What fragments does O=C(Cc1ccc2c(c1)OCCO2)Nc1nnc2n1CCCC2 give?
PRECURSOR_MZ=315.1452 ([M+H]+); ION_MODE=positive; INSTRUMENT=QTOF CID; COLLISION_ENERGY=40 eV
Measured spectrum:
mz,intensity,formula
97.0517,6,C3H5N4+
139.0984,100,C6H11N4+
149.0603,26,C9H9O2+
